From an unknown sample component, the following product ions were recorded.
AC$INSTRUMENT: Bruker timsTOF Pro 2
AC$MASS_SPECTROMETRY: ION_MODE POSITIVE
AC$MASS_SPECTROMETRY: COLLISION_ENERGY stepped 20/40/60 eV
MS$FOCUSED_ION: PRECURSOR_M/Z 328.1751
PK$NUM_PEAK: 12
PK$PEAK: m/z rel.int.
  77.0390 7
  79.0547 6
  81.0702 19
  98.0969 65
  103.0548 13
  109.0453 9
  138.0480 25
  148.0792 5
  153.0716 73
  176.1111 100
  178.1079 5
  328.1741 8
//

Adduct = [M+H]+
Formula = C17H26FNO2S
Groups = methoxy; secondary amine; benzene ring; aryl fluoride
Smiles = CCS(=O)C1CCCCC1NC(C)c1ccc(F)c(OC)c1
